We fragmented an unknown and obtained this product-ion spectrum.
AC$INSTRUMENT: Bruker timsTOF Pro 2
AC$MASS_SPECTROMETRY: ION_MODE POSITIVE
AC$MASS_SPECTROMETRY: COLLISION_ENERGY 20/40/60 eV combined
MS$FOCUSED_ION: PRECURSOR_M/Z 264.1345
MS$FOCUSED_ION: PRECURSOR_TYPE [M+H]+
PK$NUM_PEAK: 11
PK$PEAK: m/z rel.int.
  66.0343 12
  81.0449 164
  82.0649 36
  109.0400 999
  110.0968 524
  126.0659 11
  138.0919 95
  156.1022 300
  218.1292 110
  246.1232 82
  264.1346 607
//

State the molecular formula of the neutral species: C13H17N3O3
SMILES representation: Cc1nc(C(=O)N2CCC3(C(=O)O)CCCC23)c[nH]1
